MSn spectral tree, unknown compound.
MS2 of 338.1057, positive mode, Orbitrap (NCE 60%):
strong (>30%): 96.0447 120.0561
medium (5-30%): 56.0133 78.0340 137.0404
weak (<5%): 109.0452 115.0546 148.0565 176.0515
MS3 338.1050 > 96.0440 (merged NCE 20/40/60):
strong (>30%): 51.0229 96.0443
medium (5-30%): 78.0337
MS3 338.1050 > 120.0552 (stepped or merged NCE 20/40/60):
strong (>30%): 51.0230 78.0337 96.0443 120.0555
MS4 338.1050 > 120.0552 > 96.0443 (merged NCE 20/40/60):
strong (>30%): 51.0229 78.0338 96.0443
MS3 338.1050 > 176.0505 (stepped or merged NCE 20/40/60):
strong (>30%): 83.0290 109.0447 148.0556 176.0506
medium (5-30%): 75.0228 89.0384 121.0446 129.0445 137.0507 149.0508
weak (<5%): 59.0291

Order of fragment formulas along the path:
C17H13FN5O2+ -(C11H7FN2O2)-> C6H6N3+
C17H13FN5O2+ -(C7H6N4O)-> C10H7FNO+
- Ionized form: [M+H]+
- Formula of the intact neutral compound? C17H12FN5O2
- Give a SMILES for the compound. Cc1ccc(-c2nnc(Cc3nc(-c4ccccn4)no3)o2)cc1F
